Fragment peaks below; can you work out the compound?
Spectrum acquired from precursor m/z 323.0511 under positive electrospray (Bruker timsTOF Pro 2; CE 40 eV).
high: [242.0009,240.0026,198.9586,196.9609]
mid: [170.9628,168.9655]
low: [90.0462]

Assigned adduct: [M+H]+. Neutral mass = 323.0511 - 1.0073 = 322.0438 Da.
Elemental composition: C13H15BrN4O, +2.8 ppm, RDBE 8.
Fragment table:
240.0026 C10H11BrNO+, loss of C3H5N3
196.9609 C8H6BrO+, loss of C5H10N4
168.9655 C7H6Br+, loss of C6H10N4O
Substructures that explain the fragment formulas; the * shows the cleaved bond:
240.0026 *CCNC(=O)c1cc(C)cc(Br)c1
196.9609 *C(=O)c1cc(C)cc(Br)c1
168.9655 *c1cc(C)cc(Br)c1
In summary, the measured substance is Cc1cc(Br)cc(C(=O)NCCn2cnnc2C)c1, of composition C13H15BrN4O.
